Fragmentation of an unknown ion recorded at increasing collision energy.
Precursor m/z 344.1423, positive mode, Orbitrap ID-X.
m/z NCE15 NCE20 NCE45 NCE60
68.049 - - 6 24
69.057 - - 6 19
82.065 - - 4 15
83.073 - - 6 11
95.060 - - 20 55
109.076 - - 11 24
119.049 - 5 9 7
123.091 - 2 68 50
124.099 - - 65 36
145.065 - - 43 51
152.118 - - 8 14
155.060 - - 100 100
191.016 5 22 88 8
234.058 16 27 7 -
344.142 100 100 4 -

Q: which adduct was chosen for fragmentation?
[M+H]+
State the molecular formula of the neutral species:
C18H21N3O2S
Enter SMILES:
c1(C)nn(CC)cc1CN(C)S(=O)(=O)c1ccc2ccccc2c1
What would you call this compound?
N-[(1-ethyl-3-methyl-1H-pyrazol-4-yl)methyl]-N-methyl-2-naphthalenesulfonamide
